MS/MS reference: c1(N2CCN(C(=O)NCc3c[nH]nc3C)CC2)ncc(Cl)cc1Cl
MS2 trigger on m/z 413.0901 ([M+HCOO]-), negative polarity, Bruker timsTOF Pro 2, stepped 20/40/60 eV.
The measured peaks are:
strong (>30%): [273.0313 [C10H11Cl2N4O-],324.0784]
medium (5-30%): [230.0223,324.0680,367.0833 [C15H17Cl2N6O-]]
weak (<5%): [93.0430,103.0409,309.1265]
